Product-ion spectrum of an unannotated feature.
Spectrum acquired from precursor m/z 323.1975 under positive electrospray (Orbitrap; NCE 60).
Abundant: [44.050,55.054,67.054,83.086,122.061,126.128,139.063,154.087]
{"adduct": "[M+H]+", "neutral_mass": "322.1893", "formula": "C17H26N2O4", "rdbe": "6", "groups": "alcohol, methoxy, urea, benzene ring", "smiles": "COc1ccc(NC(=O)NCC(O)C2CCCCC2)c(OC)c1"}
